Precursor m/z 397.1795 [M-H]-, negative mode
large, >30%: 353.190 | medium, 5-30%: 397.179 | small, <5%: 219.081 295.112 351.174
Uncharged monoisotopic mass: 398.1882. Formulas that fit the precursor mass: C17H32FO7P (-0.5 ppm), C16H28F2N2O7 (+0.8 ppm), C19H30N2O5S (-1.9 ppm), C27H26O3 (-3.6 ppm); 48 CHNOPSFCl formulas within 5 ppm. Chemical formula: C27H26O3. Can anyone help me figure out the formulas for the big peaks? 353.190 C26H25O-, 295.112 C22H15O-, 219.081 C16H11O-. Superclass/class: Benzenoids > Naphthalenes > Phenylnaphthalenes. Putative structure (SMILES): O=C(O)c1ccc2cc(-c3ccc(O)c(C45CC6CC(CC(C6)C4)C5)c3)ccc2c1. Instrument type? Orbitrap ID-X. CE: NCE 75%.
